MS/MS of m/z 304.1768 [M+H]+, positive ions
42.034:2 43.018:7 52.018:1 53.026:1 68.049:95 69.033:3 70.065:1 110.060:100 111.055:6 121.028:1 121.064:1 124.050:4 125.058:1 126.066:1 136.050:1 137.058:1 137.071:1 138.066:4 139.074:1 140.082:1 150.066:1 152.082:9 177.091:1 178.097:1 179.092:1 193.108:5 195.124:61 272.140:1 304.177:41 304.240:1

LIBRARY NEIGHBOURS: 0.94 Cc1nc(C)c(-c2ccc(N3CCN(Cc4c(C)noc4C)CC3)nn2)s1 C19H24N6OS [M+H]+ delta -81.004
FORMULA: C15H21N5O2
FRAGMENTS: 195.124 C9H15N4O+; 193.108 C9H13N4O+; 152.082 C7H10N3O+; 138.066 C6H8N3O+; 124.050 C5H6N3O+; 111.055 C5H7N2O+; 110.060 C6H8NO+; 68.049 C4H6N+
NAME: 4-{4-[(3,5-dimethyl-1,2-oxazol-4-yl)methyl]piperazin-1-yl}-6-methoxypyrimidine
SMILES: c1c(OC)ncnc1N1CCN(Cc2c(C)noc2C)CC1
INSTRUMENT: Orbitrap ID-X
COLLISION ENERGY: NCE 20/30/60 merged
